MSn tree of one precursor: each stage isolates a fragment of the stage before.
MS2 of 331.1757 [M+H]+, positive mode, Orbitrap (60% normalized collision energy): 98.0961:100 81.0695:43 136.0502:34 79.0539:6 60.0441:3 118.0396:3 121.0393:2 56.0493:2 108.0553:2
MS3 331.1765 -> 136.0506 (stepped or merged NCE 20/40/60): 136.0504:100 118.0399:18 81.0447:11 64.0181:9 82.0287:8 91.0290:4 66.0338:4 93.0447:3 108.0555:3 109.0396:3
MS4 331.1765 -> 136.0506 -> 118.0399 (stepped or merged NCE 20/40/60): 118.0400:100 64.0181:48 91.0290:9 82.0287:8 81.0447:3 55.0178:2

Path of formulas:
C17H23N4O3+ -(C11H17NO2)-> C6H6N3O+ -(H2O)-> C6H4N3+
- Predicted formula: C17H22N4O3
- Structural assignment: C(NC(C)=O)(c1nc(-c2cccnc2OCC)no1)C1CCCC1
